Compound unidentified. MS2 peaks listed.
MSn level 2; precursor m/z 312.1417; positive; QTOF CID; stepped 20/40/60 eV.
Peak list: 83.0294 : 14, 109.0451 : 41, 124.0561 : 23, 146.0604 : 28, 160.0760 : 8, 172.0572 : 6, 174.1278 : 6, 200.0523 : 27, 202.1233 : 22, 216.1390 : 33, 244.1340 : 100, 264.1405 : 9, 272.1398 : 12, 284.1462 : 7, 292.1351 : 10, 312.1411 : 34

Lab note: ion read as [M+H]+, so M = 312.1417 - 1.0073 = 311.1344 Da.
28 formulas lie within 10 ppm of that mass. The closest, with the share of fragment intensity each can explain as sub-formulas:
C9H19F2N7OS +1.4 ppm, 80%
C16H22FNO2S -3.6 ppm, 82%
C16H19F2NO3 +3.6 ppm, 96%
C10H20F2N5O2P +6.9 ppm, 81%
C19H18FNO2 +7.3 ppm, 82%
The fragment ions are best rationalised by C16H19F2NO3 (delta +3.6 ppm, RDBE 7).
Fragment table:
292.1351 C16H19FNO3+, loss of hydrogen fluoride (FH)
284.1462 C15H20F2NO2+, loss of carbon monoxide (CO)
200.0523 C9H8F2NO2+, loss of C7H12O
174.1278 C12H16N+, loss of C4H4F2O3
172.0572 C8H8F2NO+, loss of C8H12O2
146.0604 C9H8NO+, loss of C7H12F2O2
124.0561 C7H7FN+, loss of C9H13FO3
109.0451 C7H6F+, loss of C9H14FNO3
The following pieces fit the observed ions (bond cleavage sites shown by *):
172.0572 *N(*)c1cccc(OC(F)F)c1C
Output: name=1-[3-(difluoromethoxy)-2-methylphenyl]-3,3-diethylpyrrolidine-2,5-dione; formula=C16H19F2NO3; smiles=O=C1N(c2cccc(OC(F)F)c2C)C(=O)CC1(CC)CC
